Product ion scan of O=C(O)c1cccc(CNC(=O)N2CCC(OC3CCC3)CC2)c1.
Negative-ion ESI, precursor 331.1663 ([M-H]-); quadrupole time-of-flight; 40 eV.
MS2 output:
**+++, over 30%** 104.0505 [C7H6N-],132.0450 [C8H6NO-]
**++, 5 to 30%** 77.0391 [C6H5-],98.0607 [C5H8NO-],100.0777 [C5H10NO-],176.0336 [C9H6NO3-],233.1282 [C13H17N2O2-]
**+, up to 5%** 197.1289 [C10H17N2O2-]
